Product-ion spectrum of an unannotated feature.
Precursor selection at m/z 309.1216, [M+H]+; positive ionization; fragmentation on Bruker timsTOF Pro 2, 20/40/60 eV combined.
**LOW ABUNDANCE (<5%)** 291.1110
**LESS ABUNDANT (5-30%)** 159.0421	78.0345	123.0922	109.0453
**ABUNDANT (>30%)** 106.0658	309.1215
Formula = C16H15F3N2O
Smiles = CC(NC(=O)Cc1cccc(C(F)(F)F)c1)c1ccccn1
